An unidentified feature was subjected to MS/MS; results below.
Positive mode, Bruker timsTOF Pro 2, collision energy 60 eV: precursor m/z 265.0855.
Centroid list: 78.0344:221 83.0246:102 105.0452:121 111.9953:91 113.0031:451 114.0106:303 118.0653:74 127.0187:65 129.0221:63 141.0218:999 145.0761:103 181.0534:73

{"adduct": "[M+H]+", "formula": "C12H13ClN4O", "smiles": "Cc1noc(C2CCN(c3ccncc3Cl)C2)n1"}
